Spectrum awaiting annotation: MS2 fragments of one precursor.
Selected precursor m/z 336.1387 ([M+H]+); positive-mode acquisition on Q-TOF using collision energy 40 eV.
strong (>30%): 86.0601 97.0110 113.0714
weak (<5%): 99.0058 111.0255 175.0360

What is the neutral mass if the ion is [M+H]+? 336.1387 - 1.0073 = 335.1314 Da.
formula_candidates=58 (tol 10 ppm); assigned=C16H21N3O3S; error=+3.2 ppm; rdbe=8
Subformula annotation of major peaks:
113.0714 C5H9N2O+, loss of C11H13NO2S
97.0110 C5H5S+, loss of C11H17N3O3
86.0601 C4H8NO+, loss of C12H14N2O2S
Assigned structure CC(C)c1nnc(C2COCCN2C(=O)CCc2cccs2)o1; molecular formula C16H21N3O3S.
